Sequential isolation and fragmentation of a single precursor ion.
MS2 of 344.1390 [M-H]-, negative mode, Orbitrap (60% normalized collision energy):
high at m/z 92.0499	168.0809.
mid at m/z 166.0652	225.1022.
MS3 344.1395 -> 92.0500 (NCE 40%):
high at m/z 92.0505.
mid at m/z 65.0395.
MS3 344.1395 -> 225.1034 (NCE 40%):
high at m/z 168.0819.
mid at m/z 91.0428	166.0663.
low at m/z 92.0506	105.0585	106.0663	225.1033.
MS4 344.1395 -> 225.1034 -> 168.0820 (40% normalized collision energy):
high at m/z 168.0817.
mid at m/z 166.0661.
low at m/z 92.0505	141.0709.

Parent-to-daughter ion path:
C21H18N3O2- -(C15H12N2O2)-> C6H6N-
C21H18N3O2- -(C7H5NO)-> C14H13N2O- -(C2H3NO)-> C12H10N-
1. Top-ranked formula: C21H19N3O2
2. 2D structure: CN(C(=O)c1cccc(NC(=O)Nc2ccccc2)c1)c1ccccc1
